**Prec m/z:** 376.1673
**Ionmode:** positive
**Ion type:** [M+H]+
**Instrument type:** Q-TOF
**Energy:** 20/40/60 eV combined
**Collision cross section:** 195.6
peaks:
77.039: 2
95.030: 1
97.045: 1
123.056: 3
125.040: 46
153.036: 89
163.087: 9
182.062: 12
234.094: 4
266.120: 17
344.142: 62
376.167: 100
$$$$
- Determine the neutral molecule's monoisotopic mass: 375.1594
- Formula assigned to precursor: C19H23FN3O4+
- MS2 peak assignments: 344.142 C18H19FN3O3+; 266.120 C14H17FNO3+; 234.094 C13H13FNO2+; 182.062 C9H9FNO2+; 153.036 C8H6FO2+; 125.040 C7H6FO+
- Fragment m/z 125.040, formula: C7H6FO+
- Which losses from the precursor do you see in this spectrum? CH4O (methanol) to 344.142
- What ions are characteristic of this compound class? 77.039 = phenyl
- Formula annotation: C19H22FN3O4
- What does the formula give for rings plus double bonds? 10
- Which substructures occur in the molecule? carboxylic acid, methoxy, tertiary amine, benzene ring, piperidine, aryl fluoride
- Structure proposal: COC1(c2nc(C3CC3)no2)CCN(Cc2ccc(C(=O)O)cc2F)CC1
- Compound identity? 4-{[4-(3-cyclopropyl-1,2,4-oxadiazol-5-yl)-4-methoxypiperidin-1-yl]methyl}-3-fluorobenzoic acid
